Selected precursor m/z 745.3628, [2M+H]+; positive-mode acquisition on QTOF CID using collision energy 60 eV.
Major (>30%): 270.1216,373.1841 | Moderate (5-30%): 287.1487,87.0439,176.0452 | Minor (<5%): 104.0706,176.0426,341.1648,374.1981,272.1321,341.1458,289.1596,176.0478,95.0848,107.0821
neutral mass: 372.1773
formula: C17H23F3N4O2
groups: amide; methoxy; pyrrolidine; pyrimidine; trifluoromethyl
smiles: COCCC(=O)NC1CCC2CN(c3nccc(C(F)(F)F)n3)CC2C1
